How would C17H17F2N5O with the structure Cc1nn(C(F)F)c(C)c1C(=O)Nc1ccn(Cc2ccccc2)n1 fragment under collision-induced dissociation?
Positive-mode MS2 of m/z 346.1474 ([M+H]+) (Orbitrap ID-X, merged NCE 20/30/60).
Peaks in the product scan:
> 30 %: 91.0539; 346.1472
5–30 %: 173.0521; 328.1369
≤ 5 %: 147.0727; 65.0383; 326.1411; 123.0549
